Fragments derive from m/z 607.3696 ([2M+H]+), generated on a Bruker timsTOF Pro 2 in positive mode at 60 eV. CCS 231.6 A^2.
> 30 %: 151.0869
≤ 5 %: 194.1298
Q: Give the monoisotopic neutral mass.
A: 303.1808
Q: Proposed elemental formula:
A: C14H21N7O
Q: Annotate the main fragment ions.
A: 194.1298 C10H16N3O+; 151.0869 C8H11N2O+
Q: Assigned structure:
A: CC(C)c1cc(C(=O)NC(C)c2nnnn2C2CC2)nn1C
